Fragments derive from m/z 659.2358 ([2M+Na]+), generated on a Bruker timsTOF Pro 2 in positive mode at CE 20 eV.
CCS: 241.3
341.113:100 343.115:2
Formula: C17H14N6O
Fragments: 341.113 C17H14N6NaO+
